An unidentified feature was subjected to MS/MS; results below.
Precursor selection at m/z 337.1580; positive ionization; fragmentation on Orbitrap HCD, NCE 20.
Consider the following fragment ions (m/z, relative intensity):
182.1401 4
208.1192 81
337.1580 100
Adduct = [M+H]+
Neutral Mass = 336.1510
Precursor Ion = C15H19F2N6O+
Fragments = 208.1192 C9H14N5O+; 182.1401 C8H16N5+
Formula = C15H18F2N6O
Rdbe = 9
Smiles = CN(C)c1ncc(NC(=O)Nc2cc(F)cc(F)c2)c(N(C)C)n1
